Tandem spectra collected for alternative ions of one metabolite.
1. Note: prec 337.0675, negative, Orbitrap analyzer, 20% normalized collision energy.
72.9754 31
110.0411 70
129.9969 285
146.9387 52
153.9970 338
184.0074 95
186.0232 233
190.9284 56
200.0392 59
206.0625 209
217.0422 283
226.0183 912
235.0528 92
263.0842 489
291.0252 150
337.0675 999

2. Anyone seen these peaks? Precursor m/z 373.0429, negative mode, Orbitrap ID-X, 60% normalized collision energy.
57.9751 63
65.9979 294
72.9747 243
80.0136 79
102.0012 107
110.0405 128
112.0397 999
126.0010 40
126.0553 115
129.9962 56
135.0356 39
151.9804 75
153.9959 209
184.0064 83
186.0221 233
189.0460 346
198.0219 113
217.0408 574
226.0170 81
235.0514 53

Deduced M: 338.0748 from 337.0675 as [M-H]-; 338.0735 from 373.0429 as [M+Cl]-.
1. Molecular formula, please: C15H15FN2O4S
2. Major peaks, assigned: from the [M-H]- precursor, 263.0842 C13H12FN2O3-, 226.0183 C9H8NO4S-, 217.0422 C11H6FN2O2-, 153.9970 C6H4NO2S-, 129.9969 C4H4NO2S-
3. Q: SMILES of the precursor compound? CCOC(=O)C=C1SCC(=O)N1CC(=O)Nc1cccc(F)c1
